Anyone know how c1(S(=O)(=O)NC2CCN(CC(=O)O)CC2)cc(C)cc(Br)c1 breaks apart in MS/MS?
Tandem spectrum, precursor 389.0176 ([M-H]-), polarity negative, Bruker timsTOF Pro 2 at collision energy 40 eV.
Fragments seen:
78.9187	100
232.9309	5
247.9386	57
287.9705	25
331.0134	9
345.0274	51
CCS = 176.3
